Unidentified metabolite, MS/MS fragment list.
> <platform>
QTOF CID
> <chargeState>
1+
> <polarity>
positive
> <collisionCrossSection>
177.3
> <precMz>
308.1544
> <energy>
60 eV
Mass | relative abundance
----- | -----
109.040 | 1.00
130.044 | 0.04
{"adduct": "[M+H]+", "formula": "C14H21N5OS", "smiles": "CCc1nnc(NC(=O)c2cc(C)n(C(CC)CC)n2)s1"}
